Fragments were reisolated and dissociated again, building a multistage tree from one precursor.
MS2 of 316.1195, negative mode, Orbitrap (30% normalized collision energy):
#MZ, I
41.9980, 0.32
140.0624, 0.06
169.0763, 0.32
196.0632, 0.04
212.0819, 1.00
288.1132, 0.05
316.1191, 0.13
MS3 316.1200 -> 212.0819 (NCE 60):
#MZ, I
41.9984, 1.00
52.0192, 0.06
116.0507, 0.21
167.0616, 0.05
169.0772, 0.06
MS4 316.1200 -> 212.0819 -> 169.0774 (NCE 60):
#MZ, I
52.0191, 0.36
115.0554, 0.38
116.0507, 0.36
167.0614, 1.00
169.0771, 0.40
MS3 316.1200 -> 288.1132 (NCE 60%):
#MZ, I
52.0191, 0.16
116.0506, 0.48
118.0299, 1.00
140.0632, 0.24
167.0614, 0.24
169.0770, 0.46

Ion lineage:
C18H14N5O- -(C6H4N2)-> C12H10N3O- -(CHNO)-> C11H9N2-
C18H14N5O- -(N2)-> C18H14N3O-
{"adduct": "[M-H]-", "formula": "C18H15N5O", "smiles": "O=C(NN=Cc1cccnc1)c1[nH]nc2c1CCc1ccccc1-2"}
